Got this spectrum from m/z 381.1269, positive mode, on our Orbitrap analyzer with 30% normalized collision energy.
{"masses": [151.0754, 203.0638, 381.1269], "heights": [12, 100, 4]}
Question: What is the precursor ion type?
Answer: [M+H]+
Question: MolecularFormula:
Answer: C21H20N2O3S
Question: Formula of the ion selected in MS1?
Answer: C21H21N2O3S+
Question: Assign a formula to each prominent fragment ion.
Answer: 203.0638 C11H11N2S+; 151.0754 C9H11O2+
Question: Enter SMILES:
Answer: c1cc(CC(=O)Nc2nc3c(s2)CCc2ccccc2-3)cc(OC)c1OC
